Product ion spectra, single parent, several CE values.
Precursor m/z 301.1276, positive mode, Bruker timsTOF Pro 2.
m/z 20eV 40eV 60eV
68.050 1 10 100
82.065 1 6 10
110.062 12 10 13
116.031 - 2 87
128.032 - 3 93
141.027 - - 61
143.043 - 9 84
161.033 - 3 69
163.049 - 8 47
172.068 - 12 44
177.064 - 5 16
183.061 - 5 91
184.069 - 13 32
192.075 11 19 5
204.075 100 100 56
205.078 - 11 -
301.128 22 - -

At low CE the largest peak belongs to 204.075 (C8H9F3N3+); by high CE, 68.050 (C4H6N+) is largest.
1. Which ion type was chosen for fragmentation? [M+H]+
2. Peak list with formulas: 204.075 C8H9F3N3+, 192.075 C7H9F3N3+, 163.049 C6H6F3N2+, 161.033 C6H4F3N2+, 110.062 C6H8NO+, 82.065 C5H8N+, 68.050 C4H6N+
3. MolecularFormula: C13H15F3N4O
4. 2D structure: Cc1cc(C(F)(F)F)nc(N(C)Cc2c(C)noc2C)n1
